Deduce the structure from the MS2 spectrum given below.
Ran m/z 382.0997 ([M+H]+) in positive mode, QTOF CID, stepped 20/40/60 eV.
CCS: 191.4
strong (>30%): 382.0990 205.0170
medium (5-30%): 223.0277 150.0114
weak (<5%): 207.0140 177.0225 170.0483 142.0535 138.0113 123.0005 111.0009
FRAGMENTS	205.0170 C10H6ClN2O+
FORMULA	C17H20ClN3O3S
SMILES	CS(=O)(=O)CC1CCN(C(=O)c2cn(-c3cccc(Cl)c3)cn2)CC1
